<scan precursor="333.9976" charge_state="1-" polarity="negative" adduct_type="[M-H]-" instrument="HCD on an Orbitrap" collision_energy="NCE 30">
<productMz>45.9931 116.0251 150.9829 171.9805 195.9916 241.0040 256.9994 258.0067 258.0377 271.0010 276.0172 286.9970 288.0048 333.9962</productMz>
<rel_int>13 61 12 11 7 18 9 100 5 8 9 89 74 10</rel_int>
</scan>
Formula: C12H6ClN5O5
Smiles: O=[N+]([O-])c1cc(Nc2ccc3nonc3c2[N+](=O)[O-])ccc1Cl
Name: HIF-2alpha-IN-3
